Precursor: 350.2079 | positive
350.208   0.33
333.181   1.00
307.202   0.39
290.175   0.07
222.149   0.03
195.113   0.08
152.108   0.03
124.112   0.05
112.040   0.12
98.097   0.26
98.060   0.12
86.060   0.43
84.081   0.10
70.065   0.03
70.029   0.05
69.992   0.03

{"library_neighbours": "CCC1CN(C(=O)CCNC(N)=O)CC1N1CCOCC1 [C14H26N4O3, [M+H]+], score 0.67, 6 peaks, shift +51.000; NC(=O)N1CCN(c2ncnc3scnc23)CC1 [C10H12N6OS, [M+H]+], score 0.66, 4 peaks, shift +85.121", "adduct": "[M+H]+", "formula": "C18H27N3O4", "fragments": "333.181 C18H25N2O4+, 307.202 C17H27N2O3+, 195.113 C10H15N2O2+, 112.040 C5H6NO2+, 98.097 C6H12N+, 98.060 C5H8NO+, 86.060 C4H8NO+, 84.081 C5H10N+", "rdbe": "7", "smiles": "CCOc1ccccc1OC1CCN(CCCC(=O)NC(N)=O)CC1", "name": "{4-[4-(2-ethoxyphenoxy)piperidin-1-yl]butanoyl}urea", "instrument": "Bruker timsTOF Pro 2", "collision_energy": "stepped 20/40/60 eV", "ccs": "188.0"}
